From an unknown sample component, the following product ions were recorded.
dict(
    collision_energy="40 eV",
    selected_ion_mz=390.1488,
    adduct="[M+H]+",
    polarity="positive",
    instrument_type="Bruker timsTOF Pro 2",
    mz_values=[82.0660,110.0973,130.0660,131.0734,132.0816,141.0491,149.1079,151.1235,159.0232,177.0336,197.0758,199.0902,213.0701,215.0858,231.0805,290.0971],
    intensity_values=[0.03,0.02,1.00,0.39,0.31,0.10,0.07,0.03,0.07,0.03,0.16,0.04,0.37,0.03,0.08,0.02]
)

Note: [M+H]+ assumed; M = 390.1488 - 1.0073 = 389.1415 Da.
Elemental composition C19H23N3O4S (+1.5 ppm, RDBE 10), picked from 111 formulas within 10 ppm.
Assign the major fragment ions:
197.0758 C9H13N2OS+, loss of C10H11NO3
141.0491 C6H9N2S+, loss of C13H15NO4
132.0816 C9H10N+, loss of C10H14N2O4S
131.0734 C9H9N+, loss of C10H15N2O4S
130.0660 C9H8N+, loss of C10H16N2O4S
Possible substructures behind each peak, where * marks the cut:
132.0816 *C1Cc2ccccc2CN1*
131.0734 *C1Cc2ccccc2CN1*
130.0660 *C1Cc2ccccc2CN1*
What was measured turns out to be CCc1nc(S(=O)(=O)N2Cc3ccccc3CC2C(=O)O)cn1CC1CC1, i.e. C19H23N3O4S.
